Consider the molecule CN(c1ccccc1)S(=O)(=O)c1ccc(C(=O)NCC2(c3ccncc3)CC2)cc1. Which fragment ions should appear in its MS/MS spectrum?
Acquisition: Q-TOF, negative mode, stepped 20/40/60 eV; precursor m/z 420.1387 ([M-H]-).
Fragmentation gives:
76.032[7] = C6H4-
106.066[3] = C7H8N-
118.066[6] = C8H8N-
132.046[2] = C8H6NO-
139.994[29]
246.059[5] = C13H12NO2S-
250.112[73] = C16H14N2O-
420.139[100] = C23H22N3O3S-
Collision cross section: 207.3
